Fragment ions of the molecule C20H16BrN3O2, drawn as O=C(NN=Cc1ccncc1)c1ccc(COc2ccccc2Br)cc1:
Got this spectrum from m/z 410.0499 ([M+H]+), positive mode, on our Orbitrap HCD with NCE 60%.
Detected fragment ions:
Ion m/z   Abundance Ion
-----------------------------
90.046    0.02      C7H6+
105.044   1.00      C6H5N2+
118.041   0.06
120.055   0.05      C6H6N3+
